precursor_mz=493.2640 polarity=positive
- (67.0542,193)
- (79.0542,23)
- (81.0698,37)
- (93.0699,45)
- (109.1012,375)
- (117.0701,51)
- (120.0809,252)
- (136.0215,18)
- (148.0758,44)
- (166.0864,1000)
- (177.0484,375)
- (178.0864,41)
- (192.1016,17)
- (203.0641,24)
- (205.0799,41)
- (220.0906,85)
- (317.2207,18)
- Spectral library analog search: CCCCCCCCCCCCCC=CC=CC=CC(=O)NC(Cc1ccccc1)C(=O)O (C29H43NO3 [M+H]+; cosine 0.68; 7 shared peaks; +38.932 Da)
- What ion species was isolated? [M+H]+
- Give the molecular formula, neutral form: C28H36N4O2S
- Proposed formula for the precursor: C28H37N4O2S+
- So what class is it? Diazinanes / Piperazines
- Elucidated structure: c1cccc2c(N3CCN(CC4CCCCC4CN4C(=O)C5C6CCC(C6)C5C4=O)CC3)nsc12
- Record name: Lurasidone
- Instrument: Orbitrap ID-X
- Collision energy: NCE 60
